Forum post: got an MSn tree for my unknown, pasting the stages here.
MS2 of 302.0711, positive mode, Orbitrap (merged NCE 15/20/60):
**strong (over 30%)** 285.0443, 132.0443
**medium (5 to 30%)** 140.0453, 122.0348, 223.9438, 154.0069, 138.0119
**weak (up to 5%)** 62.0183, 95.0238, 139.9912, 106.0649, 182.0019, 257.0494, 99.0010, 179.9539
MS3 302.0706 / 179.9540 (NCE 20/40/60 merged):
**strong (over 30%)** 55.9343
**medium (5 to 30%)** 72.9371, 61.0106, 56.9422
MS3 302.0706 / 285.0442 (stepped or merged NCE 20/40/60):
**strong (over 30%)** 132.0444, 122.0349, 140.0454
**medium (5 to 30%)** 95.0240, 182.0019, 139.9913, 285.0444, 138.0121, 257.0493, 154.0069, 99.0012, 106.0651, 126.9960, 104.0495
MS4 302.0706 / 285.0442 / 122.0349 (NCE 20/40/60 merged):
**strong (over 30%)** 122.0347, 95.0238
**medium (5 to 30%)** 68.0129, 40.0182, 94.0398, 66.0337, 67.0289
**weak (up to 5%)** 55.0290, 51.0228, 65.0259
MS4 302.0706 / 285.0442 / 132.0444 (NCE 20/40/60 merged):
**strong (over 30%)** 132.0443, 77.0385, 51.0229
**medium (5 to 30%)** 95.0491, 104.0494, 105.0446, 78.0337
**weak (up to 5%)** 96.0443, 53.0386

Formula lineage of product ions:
C13H12N5O2S+, minus H3N gives C13H9N4O2S+
Q: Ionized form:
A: [M+H]+
Q: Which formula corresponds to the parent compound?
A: C13H11N5O2S
Q: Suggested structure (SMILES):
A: NC(=O)CSc1nc2[nH]ncc2c(=O)n1-c1ccccc1
